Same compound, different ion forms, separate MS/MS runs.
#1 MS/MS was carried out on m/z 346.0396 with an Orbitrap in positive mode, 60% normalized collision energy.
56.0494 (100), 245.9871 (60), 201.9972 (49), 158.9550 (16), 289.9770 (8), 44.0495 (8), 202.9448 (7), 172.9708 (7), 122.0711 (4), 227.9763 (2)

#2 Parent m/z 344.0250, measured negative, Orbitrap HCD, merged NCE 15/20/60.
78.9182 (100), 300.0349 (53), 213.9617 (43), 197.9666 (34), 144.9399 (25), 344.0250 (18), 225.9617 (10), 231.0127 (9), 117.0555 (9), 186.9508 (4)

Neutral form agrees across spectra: 345.0323 from 346.0396 as [M+H]+, 345.0323 from 344.0250 as [M-H]-.
formula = C12H16BrN3O4
fragments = from the [M+H]+ precursor, 289.9770 C8H9BrN3O4+; 245.9871 C7H9BrN3O2+; 201.9972 C6H9BrN3+; 158.9550 C4H4BrN2+; 56.0494 C3H6N+
smiles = CC(C)(C)OC(=O)N1CCn2c(nc(Br)c2C(=O)O)C1
